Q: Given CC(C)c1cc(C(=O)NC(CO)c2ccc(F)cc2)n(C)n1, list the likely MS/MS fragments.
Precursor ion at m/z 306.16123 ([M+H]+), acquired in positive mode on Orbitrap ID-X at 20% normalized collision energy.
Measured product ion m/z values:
faint (0-5%):
128.10692 208.06351 221.03615
moderate (5-30%):
168.11316 [C8H14N3O+] 219.09296
intense (30-100%):
306.16153 [C16H21FN3O2+]
